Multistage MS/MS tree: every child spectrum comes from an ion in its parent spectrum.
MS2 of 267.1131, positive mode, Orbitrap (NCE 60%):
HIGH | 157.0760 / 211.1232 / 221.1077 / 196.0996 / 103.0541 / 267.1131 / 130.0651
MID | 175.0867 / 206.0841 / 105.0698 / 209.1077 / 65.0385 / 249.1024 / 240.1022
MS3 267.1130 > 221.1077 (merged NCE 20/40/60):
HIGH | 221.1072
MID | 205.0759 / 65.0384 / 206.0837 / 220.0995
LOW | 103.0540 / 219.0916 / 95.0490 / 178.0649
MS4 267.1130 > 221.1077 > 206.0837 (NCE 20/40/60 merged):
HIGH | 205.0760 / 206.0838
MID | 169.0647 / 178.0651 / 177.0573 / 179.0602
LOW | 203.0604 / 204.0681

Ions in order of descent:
C16H15N2O2+ -(CH2O2)-> C15H13N2+ -(CH3)-> C14H10N2+
Which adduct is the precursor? [M+H]+
Neutral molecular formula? C16H14N2O2
Give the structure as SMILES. Cc1cc2ncc(-c3ccc(O)c(O)c3)nc2cc1C
Library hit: Tyrphostin AG1433
